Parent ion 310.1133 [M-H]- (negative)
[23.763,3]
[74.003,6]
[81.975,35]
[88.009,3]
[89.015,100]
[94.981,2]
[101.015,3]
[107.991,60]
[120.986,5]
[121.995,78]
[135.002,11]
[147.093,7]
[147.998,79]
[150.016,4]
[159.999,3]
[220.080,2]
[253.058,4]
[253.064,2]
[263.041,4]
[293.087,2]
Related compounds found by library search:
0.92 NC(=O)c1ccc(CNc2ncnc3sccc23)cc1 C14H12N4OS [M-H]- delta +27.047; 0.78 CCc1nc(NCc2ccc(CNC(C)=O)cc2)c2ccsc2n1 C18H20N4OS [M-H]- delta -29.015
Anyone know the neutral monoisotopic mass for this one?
311.1205
Empirical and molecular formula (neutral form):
C16H17N5S
For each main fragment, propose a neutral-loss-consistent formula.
147.998 C6H2N3S-; 147.093 C9H11N2-; 135.002 C6H3N2S-; 89.015 C5HN2-; 74.003 C5N-
What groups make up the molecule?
pyridine; pyrrolidine; thiophene; pyrimidine
Compound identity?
N-{[6-(pyrrolidin-1-yl)pyridin-3-yl]methyl}thieno[2,3-d]pyrimidin-4-amine
Output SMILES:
C1CCN(c2ccc(CNc3ncnc4sccc34)cn2)C1
MS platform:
Bruker timsTOF Pro 2
Energy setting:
60 eV
Collision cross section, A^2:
182.0
